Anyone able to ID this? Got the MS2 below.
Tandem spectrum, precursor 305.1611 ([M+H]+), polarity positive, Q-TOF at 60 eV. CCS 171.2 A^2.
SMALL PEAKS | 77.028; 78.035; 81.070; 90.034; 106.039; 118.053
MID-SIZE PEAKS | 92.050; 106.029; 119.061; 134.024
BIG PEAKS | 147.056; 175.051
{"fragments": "175.051 C9H7N2O2+, 147.056 C8H7N2O+, 119.061 C7H7N2+", "formula": "C15H20N4O3", "rdbe": "8", "smiles": "CN1CCOC(CNC(=O)c2cn(C)nc2-c2ccoc2)C1", "name": "3-(furan-3-yl)-1-methyl-N-[(4-methylmorpholin-2-yl)methyl]-1H-pyrazole-4-carboxamide"}
